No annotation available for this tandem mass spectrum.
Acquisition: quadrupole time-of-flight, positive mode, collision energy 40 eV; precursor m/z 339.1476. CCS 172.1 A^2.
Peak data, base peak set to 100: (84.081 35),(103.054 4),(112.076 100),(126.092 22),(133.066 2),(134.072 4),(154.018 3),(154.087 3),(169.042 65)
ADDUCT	[M+H]+
FORMULA	C17H23ClN2O3
SMILES	C1CC(C(=O)NCCc2ccc(OC)cc2Cl)CN(C(C)=O)C1
NAME	1-acetyl-N-[2-(2-chloro-4-methoxyphenyl)ethyl]piperidine-3-carboxamide
